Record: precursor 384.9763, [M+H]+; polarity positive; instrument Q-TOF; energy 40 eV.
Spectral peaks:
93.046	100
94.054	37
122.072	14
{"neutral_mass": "383.9692", "formula": "C13H10BrFN4O2S", "smiles": "CN(Cc1cnccn1)S(=O)(=O)c1cc(Br)c(C#N)cc1F"}
